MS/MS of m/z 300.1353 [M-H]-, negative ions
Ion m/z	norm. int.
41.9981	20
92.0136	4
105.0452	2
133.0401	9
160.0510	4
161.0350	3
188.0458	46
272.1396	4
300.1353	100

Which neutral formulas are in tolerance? C16H19N3O3 (-0.2 ppm), C14H21F2N3S (+0.5 ppm), C12H23F3NO2P (+2.4 ppm), C11H22F3N3OS (-3.3 ppm), C9H16FN9O2 (+4.9 ppm); 15 CHNOPSFCl formulas within 5 ppm. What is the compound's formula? C16H19N3O3. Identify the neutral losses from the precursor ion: CO (carbon monoxide) to 272.1396. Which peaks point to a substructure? 41.9981 = cyanate. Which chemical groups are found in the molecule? amide; furan; pyrazole. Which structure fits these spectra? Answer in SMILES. C(=O)(c1cc(-c2ccoc2)n[nH]1)N1CC(C2CCOCC2)C1. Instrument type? Orbitrap ID-X. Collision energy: stepped or merged NCE 20/45/60.
